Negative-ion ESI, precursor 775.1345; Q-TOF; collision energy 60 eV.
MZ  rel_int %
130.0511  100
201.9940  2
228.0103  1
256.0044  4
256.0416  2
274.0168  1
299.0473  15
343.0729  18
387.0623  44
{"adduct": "[2M-H]-", "formula": "C16H15F3N2O4S", "fragments": "130.0511 C5H8NO3-", "rdbe": "9", "smiles": "O=C(O)C1CN(C(=O)CCc2nc3cc(C(F)(F)F)ccc3s2)CCO1"}
